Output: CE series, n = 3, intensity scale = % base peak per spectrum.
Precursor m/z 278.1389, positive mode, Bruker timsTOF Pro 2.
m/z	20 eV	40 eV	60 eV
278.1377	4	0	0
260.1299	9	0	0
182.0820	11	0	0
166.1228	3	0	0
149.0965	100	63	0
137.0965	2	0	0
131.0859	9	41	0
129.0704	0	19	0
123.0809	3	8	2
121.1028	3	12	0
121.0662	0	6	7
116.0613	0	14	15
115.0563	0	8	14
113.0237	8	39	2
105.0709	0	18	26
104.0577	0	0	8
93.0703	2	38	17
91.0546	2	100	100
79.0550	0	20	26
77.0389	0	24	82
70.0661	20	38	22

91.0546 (C7H7+) becomes the base peak at high energy, while 149.0965 (C10H13O+) holds that role at low energy.
{"adduct": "[M+H]+", "formula": "C15H19NO4", "smiles": "CCc1ccc(C2CCCN2C(=O)C2CC2C(=O)O)o1", "name": "2-[2-(5-ethylfuran-2-yl)pyrrolidine-1-carbonyl]cyclopropane-1-carboxylic acid"}
